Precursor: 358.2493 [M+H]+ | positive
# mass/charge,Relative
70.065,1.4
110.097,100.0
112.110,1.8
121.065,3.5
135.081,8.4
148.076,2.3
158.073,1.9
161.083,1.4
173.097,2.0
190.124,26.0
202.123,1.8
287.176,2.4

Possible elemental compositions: C21H31N3O2 (+1.1 ppm), C19H36NO3P (-3.5 ppm), C11H32FN9OS (-4.0 ppm); 22 CHNOPSFCl formulas within 10 ppm. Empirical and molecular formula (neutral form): C21H31N3O2. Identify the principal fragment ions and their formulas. 190.124 C12H16NO+, 135.081 C9H11O+, 110.097 C7H12N+. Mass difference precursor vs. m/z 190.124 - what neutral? C9H16N2O. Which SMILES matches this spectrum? COc1ccc(C(CNC(=O)C2CCCN2C2CC2)N2CCCC2)cc1. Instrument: Bruker timsTOF Pro 2. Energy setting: 40 eV. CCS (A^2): 191.1.
